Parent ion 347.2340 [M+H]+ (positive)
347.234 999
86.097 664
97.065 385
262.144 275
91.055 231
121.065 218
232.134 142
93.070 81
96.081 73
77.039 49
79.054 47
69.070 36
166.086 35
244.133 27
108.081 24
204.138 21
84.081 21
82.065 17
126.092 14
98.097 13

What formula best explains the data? C20H30N2O3. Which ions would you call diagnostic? 77.039 = phenyl. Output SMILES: Cc1ccc(OCC(=O)NCC2(N3CCCCC3)CCOCC2)cc1. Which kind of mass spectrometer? Bruker timsTOF Pro 2. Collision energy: stepped 20/40/60 eV. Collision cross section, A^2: 185.3.
